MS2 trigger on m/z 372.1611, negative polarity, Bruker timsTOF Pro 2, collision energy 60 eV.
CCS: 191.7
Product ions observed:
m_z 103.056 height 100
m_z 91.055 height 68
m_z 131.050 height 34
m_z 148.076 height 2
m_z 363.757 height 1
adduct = [M-H]-
formula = C24H23NO3
smiles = O=C(CCc1ccccc1C(=O)O)NC(Cc1ccccc1)c1ccccc1
name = 2-{2-[(1,2-diphenylethyl)carbamoyl]ethyl}benzoic acid
